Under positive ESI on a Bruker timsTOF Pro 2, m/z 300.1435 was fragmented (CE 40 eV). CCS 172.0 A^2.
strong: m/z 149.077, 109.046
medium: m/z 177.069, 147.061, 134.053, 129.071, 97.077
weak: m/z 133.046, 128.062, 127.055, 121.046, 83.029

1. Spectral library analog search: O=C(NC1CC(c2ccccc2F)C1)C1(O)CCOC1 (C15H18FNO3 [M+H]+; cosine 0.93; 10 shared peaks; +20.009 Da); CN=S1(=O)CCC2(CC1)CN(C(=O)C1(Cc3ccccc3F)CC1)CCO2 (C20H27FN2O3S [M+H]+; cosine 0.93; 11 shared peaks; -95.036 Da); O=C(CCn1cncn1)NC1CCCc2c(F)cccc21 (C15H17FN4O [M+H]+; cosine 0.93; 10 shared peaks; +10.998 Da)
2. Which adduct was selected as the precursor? [M+H]+
3. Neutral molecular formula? C15H22FNO2S
4. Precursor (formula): C15H23FNO2S+
5. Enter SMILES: CCS(=O)(=O)CC(C)NC1CC(c2ccc(F)cc2)C1
6. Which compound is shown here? N-[1-(ethanesulfonyl)propan-2-yl]-3-(4-fluorophenyl)cyclobutan-1-amine
